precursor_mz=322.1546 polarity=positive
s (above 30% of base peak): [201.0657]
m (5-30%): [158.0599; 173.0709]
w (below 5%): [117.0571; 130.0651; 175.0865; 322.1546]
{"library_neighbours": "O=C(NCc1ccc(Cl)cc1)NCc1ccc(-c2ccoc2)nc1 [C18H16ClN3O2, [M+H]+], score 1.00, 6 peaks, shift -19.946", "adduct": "[M+H]+", "candidate_formulas": "C11H20F5N3O2 (-0.8 ppm), C19H19N3O2 (-1.3 ppm), C10H21FN7O2P (-1.6 ppm), C11H21ClFN7O (-2.2 ppm), C12H24F4NO2P (-2.4 ppm); 17 CHNOPSFCl formulas within 5 ppm", "formula": "C19H19N3O2", "rdbe": "12", "smiles": "O=C(NCCc1ccccc1)NCc1ccc(-c2ccco2)nc1", "instrument": "Orbitrap ID-X", "collision_energy": "45% (normalized)"}
